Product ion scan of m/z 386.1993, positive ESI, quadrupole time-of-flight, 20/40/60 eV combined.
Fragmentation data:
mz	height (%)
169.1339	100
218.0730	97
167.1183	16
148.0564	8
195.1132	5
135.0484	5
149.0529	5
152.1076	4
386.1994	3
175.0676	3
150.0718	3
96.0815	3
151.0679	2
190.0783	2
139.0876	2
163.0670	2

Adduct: [M+H]+
Formula: C20H24FN5O2
Smiles: Cc1cc(NC(=O)N2CCC3(CCN(C)C3=O)CC2)nn1-c1cccc(F)c1
